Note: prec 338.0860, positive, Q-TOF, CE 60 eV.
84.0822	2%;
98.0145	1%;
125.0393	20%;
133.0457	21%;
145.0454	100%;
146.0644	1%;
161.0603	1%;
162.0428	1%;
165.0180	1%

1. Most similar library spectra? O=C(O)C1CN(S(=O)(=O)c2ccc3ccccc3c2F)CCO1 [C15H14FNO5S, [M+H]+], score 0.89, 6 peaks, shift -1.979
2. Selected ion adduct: [M+H]+
3. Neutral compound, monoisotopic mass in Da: 337.0784
4. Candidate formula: C16H16FNO4S
5. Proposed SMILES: c12ccccc1c(F)c(S(=O)(=O)N1CCCC(C(=O)O)C1)cc2
6. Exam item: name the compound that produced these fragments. 1-[(1-fluoronaphthalen-2-yl)sulfonyl]piperidine-3-carboxylic acid
